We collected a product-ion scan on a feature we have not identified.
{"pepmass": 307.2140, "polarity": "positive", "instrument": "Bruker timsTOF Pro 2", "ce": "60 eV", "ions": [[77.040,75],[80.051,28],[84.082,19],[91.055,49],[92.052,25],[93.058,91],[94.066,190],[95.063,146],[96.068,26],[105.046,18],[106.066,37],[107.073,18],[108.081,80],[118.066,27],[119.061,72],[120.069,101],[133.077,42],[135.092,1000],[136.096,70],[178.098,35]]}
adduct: [M+H]+
fragments: 135.092 C8H11N2+, 133.077 C8H9N2+, 120.069 C7H8N2+, 119.061 C7H7N2+, 108.081 C7H10N+, 106.066 C7H8N+, 94.066 C6H8N+, 93.058 C6H7N+
formula: C16H26N4O2
name: 3-ethoxy-N-(1-methyl-4,5,6,7-tetrahydro-1H-indazol-4-yl)piperidine-1-carboxamide
smiles: n1(C)ncc2c1CCCC2NC(=O)N1CCCC(OCC)C1
